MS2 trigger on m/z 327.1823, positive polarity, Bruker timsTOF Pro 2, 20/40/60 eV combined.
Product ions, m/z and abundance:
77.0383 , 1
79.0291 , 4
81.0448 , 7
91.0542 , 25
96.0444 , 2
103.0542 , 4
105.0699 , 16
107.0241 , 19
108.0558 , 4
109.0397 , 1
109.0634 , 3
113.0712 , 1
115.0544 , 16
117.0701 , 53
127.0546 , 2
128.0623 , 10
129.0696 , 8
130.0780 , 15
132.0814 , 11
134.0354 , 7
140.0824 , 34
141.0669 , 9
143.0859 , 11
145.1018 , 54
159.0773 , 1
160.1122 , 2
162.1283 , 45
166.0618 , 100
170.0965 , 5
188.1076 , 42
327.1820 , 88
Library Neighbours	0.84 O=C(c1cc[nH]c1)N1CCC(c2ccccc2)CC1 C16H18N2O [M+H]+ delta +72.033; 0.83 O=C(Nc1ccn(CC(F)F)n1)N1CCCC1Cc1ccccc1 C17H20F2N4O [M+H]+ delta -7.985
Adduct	[M+H]+
Candidate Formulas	C15H31FO2S2 (+0.2 ppm), C18H22N4O2 (+2.3 ppm), C13H23ClN8 (+4.9 ppm), C17H26O6 (+6.4 ppm); 33 CHNOPSFCl formulas within 10 ppm
Formula	C18H22N4O2
Diagnostic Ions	91.0542 = benzyl/tropylium
Smiles	CCC1c2ccccc2CCN1C(=O)Nc1cc(COC)ncn1
